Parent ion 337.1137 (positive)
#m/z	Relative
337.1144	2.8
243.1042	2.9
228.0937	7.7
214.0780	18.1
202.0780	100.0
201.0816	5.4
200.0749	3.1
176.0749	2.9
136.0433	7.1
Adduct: [M+H]+
Candidate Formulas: C10H21FO11 (-1.1 ppm), C15H17FN4O2S (+2.4 ppm), C19H22Cl2O (+4.9 ppm), C9H22ClFN4O4S (+8.9 ppm), C12H13FN8O3 (-9.0 ppm); 85 CHNOPSFCl formulas within 10 ppm
Formula: C15H17FN4O2S
Fragments: 228.0937 C13H11FN3+, 214.0780 C12H9FN3+, 202.0780 C11H9FN3+, 136.0433 C4H10NO2S+
Smiles: CCS(=O)(=O)NCCNc1c(C#N)cnc2c(C)cc(F)cc12
Name: N-{2-[(3-cyano-6-fluoro-8-methylquinolin-4-yl)amino]ethyl}ethane-1-sulfonamide
Instrument: Bruker timsTOF Pro 2
Collision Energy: 40 eV
Ccs: 175.9
